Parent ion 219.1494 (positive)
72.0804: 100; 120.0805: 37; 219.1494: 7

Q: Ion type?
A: [M+H]+
Q: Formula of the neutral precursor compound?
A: C13H18N2O
Q: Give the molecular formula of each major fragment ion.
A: 120.0805 C8H10N+, 72.0804 C4H10N+
Q: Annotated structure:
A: c1ccccc1CC1NC(C)(C)N(C)C1=O
Q: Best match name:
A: (5R)-(+)-2,2,3-Trimethyl-5-benzyl-4-imidazolidinone
Q: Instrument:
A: Orbitrap ID-X
Q: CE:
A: 20% (normalized)
